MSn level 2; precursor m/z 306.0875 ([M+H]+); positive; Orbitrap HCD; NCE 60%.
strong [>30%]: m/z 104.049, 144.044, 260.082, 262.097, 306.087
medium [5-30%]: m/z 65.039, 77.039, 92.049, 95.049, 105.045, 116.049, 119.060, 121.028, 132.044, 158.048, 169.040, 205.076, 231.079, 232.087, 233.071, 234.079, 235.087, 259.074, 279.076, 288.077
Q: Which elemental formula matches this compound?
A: C17H11N3O3
Q: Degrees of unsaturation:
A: 14
Q: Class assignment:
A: Benzene and substituted derivatives / Benzoic acids and derivatives
Q: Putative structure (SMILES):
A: O=C(O)c1cccc(Nc2ncnc3c2oc2ccccc23)c1
